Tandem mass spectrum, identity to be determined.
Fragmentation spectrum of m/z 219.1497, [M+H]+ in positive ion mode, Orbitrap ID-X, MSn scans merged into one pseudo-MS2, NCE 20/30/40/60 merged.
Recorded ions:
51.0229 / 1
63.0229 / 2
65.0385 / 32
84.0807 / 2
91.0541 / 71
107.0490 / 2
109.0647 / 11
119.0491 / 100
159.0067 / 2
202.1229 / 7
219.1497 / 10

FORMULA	C13H18N2O
GROUPS	amide, primary amine, benzene ring, piperidine
SMILES	Cc1ccccc1C(=O)N1CCC(N)CC1
NAME	1-(2-METHYLBENZOYL)PIPERIDIN-4-AMINE
